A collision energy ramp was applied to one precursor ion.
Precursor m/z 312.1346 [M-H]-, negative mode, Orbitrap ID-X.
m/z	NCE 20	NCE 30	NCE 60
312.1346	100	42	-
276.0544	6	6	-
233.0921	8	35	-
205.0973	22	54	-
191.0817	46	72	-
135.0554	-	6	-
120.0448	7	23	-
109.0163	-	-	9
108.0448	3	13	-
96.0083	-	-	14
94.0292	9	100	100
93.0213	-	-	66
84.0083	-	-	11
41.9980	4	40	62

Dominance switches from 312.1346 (C17H18N3O3-) to 94.0292 (C5H4NO-) across the collision energy range.
Label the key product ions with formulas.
233.0921 C12H13N2O3-; 205.0973 C11H13N2O2-; 191.0817 C10H11N2O2-; 120.0448 C7H6NO-; 108.0448 C6H6NO-; 94.0292 C5H4NO-; 93.0213 C5H3NO-; 41.9980 CNO-
Neutral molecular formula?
C17H19N3O3
Structure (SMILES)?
O=C(NCC(O)c1ccccn1)c1ccnc(OCC2CC2)c1
